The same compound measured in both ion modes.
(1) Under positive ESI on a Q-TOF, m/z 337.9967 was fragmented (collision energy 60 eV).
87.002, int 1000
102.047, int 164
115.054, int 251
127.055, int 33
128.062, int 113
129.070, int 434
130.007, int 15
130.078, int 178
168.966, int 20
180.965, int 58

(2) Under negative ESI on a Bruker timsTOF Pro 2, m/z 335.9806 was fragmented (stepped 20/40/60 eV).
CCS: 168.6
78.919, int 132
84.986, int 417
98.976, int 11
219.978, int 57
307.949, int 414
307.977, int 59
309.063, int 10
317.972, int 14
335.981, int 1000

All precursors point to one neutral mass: 336.9894 from 337.9967 as [M+H]+; 336.9879 from 335.9806 as [M-H]-.
Top-ranked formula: C13H12BrN3OS
Annotate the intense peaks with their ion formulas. from the [M+H]+ precursor, 180.965 C8H6Br+; 130.078 C10H10+; 129.070 C10H9+; 128.062 C10H8+; 87.002 C2H3N2S+
Can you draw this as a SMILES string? O=C(NC1(c2cccc(Br)c2)CCC1)c1cnns1
